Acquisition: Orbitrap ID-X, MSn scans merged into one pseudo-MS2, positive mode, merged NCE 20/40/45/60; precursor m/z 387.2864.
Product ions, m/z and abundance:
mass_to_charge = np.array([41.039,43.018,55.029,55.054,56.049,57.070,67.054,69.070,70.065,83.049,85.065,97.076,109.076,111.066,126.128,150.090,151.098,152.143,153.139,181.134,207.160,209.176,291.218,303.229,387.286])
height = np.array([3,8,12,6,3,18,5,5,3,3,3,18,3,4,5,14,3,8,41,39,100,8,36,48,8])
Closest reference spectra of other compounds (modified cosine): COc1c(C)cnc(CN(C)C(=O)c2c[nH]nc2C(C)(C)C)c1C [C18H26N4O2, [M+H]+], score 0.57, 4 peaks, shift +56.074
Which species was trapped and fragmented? [M+H]+
Neutral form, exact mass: 386.2794
Identify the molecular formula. C21H34N6O
Loss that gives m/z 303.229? C5H8O
Double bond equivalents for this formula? 8
Connectivity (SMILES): Cc1cc(C)n(Cc2nnc(N3CCC(C(C)(C)C)C3)n2CC2CCCO2)n1
